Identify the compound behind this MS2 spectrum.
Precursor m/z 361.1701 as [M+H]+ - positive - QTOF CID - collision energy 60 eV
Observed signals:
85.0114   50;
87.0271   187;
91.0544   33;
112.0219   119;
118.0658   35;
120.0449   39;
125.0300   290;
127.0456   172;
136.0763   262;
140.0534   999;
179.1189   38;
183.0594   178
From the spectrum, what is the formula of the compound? C18H24N4O2S
Top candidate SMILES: s1c(CC)cnc1CCNC(=O)N1CCN(c2ccccc2O)CC1
Compound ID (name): N-[2-(5-ethyl-1,3-thiazol-2-yl)ethyl]-4-(2-hydroxyphenyl)piperazine-1-carboxamide
